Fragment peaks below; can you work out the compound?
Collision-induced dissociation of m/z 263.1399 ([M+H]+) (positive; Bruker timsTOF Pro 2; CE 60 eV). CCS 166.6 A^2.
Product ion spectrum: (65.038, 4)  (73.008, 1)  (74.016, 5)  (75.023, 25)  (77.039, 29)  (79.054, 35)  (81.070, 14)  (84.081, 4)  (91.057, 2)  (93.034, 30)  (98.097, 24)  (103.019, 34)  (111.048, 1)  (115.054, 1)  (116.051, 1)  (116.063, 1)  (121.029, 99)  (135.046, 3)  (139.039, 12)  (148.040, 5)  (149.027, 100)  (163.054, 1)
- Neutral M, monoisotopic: 262.1317
- Which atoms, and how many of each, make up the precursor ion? C14H19N2O3+
- Identify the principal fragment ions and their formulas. 149.027 C11H3N+; 121.029 C7H5O2+; 79.054 C6H7+
- Which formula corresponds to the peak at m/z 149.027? C11H3N+
- What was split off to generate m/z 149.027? C3H16NO3
- Diagnostic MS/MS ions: 77.039 = phenyl
- Based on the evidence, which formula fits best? C14H18N2O3
- Ring/double-bond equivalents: 7
- Please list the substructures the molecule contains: carboxylic acid; amide; secondary amine; benzene ring; piperidine
- Can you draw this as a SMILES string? O=C(O)c1ccc(C(=O)NCC2CCCCN2)cc1
